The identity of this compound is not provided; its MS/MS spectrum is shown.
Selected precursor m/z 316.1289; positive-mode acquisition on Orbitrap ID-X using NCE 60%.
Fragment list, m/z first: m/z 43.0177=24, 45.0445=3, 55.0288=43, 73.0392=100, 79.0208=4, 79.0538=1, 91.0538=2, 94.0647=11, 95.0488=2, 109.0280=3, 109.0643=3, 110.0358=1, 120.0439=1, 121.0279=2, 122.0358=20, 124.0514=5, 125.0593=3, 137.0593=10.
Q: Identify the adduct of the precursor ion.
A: [M+H]+
Q: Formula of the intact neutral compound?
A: C16H17N3O4
Q: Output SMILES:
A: COc1ccccc1OCC(=O)NNC(=O)Nc1ccccc1
